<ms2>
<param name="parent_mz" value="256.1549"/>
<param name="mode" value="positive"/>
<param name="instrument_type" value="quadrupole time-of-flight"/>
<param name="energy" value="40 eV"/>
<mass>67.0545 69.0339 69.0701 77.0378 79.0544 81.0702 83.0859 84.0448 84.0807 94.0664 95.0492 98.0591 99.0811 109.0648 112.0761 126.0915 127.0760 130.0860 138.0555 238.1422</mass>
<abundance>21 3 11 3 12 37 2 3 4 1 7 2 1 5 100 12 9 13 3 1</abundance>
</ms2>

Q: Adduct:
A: [M+H]+
Q: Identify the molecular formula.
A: C13H21NO4
Q: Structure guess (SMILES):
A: CC1CC(C(=O)NC2CCC(C(=O)O)C2)CCO1
